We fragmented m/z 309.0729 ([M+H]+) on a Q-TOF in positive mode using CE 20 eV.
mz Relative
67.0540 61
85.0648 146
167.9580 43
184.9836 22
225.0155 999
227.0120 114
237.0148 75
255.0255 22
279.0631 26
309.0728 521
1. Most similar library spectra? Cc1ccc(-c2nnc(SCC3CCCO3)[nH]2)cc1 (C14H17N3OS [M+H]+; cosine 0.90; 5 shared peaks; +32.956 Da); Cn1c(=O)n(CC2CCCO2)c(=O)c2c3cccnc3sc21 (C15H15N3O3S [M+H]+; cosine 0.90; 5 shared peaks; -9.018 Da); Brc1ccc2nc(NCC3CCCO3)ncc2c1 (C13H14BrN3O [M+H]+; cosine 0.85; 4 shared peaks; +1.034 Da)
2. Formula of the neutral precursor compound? C14H16N2O2S2
3. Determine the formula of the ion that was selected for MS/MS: C14H17N2O2S2+
4. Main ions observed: 237.0148 C10H9N2OS2+, 225.0155 C9H9N2OS2+, 167.9580 C6H2NOS2+, 85.0648 C5H9O+, 67.0540 C5H7+
5. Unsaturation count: 8
6. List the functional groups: thioether; thiophene; pyrimidine
7. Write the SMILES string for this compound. n1c(SC2CCOCC2)n(CC=C)c(=O)c2sccc12
8. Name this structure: 2-(oxan-4-ylsulfanyl)-3-(prop-2-en-1-yl)-3H,4H-thieno[3,2-d]pyrimidin-4-one
